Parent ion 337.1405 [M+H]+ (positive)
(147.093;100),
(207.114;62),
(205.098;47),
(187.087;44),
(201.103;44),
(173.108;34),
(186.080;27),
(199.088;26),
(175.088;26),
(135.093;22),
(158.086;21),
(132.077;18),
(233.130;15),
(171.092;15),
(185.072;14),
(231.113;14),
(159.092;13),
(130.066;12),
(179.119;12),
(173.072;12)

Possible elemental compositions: C22H18F2O (+1.9 ppm), C16H20N2O6 (+3.2 ppm), C15H21N4O3P (-5.7 ppm), C8H23F2N6O2PS (+6.9 ppm), C9H21ClN10S (-8.2 ppm); 63 CHNOPSFCl formulas within 10 ppm
Molecular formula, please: C16H20N2O6
Key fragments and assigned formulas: 207.114 C11H15N2O2+, 205.098 C11H13N2O2+, 147.093 C9H11N2+
Report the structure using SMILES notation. COCC(=O)N1CCc2c(NC(=O)C(C)(OC)C(=O)O)cccc21
MS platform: Bruker timsTOF Pro 2
Which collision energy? 40 eV
Collision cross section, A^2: 182.1
